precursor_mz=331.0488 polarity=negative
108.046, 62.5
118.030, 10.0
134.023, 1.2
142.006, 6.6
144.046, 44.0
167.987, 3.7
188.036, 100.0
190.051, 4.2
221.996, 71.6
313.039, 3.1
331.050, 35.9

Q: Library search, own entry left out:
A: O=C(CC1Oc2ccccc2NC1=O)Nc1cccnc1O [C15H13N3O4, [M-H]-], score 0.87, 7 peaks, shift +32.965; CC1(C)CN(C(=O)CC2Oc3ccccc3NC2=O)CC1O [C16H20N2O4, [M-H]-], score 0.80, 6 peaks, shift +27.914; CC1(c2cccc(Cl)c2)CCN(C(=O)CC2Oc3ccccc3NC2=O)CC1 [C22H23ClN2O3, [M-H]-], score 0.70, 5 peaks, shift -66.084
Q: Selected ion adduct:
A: [M-H]-
Q: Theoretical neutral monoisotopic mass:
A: 332.0564
Q: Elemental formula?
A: C16H13ClN2O4
Q: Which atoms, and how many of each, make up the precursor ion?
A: C16H12ClN2O4-
Q: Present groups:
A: amide, lactam, phenol, benzene ring, aryl chloride
Q: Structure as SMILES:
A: O=C(CC1Oc2ccccc2NC1=O)Nc1ccc(O)c(Cl)c1
Q: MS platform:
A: Bruker timsTOF Pro 2
Q: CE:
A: 20 eV
Q: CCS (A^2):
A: 176.1
